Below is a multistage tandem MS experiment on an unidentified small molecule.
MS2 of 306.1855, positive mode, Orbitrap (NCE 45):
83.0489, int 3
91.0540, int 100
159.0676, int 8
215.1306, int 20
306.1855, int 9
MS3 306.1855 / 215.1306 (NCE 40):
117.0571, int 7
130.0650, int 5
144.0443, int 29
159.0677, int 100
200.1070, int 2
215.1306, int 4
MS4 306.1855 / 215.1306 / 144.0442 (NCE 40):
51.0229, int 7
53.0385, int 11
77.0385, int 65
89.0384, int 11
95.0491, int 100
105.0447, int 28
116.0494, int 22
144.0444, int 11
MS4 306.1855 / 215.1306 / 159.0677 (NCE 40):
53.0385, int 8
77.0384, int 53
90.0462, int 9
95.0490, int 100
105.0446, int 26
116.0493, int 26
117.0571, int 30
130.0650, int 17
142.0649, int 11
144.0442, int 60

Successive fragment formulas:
C21H24NO+, minus C7H7 gives C14H17NO+, minus C5H11 gives C9H6NO+
C21H24NO+, minus C7H7 gives C14H17NO+, minus C4H8 gives C10H9NO+
{"adduct": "[M+H]+", "formula": "C21H23NO", "smiles": "CC1(C)CC(=O)C=C(N(Cc2ccccc2)c2ccccc2)C1"}
